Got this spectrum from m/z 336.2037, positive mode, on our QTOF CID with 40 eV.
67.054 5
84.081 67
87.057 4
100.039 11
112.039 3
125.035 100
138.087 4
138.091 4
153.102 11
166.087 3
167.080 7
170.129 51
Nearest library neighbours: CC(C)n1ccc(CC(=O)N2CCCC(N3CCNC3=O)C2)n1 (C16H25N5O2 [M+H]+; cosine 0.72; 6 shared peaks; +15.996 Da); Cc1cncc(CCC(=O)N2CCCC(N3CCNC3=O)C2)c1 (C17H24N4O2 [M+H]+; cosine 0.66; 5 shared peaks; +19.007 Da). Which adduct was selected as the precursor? [M+H]+. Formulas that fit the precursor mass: C16H25N5O3 (+2.0 ppm), C16H25F4N3 (-6.1 ppm), C13H29N5O3S (-8.0 ppm), C14H24F3N5O (+9.3 ppm); 18 CHNOPSFCl formulas within 10 ppm. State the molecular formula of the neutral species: C16H25N5O3. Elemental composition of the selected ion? C16H26N5O3+. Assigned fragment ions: 170.129 C8H16N3O+, 125.035 C5H5N2O2+, 84.081 C5H10N+. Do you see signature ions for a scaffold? 84.081 = tetrahydropyridinium (piperidine type). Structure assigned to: 1-(1-{3-[3-(propan-2-yl)-1,2,4-oxadiazol-5-yl]propanoyl}piperidin-3-yl)imidazolidin-2-one. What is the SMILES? CC(C)c1noc(CCC(=O)N2CCCC(N3CCNC3=O)C2)n1.
